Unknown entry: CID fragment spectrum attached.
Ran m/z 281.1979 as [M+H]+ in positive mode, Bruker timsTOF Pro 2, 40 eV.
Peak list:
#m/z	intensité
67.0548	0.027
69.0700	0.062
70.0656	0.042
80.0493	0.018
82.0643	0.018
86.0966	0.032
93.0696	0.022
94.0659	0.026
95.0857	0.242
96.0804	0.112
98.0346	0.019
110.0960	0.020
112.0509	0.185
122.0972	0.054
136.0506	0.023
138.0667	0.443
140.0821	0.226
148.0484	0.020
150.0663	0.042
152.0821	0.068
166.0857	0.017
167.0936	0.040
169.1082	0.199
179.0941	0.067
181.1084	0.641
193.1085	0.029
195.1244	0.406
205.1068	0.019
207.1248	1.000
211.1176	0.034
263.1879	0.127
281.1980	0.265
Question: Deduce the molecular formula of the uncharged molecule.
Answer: C14H24N4O2
Question: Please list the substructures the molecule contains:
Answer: tertiary amine, piperidine
Question: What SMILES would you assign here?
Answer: CC1(C)CCC(CN2CCCC(c3nc(=O)[nH][nH]3)C2)O1
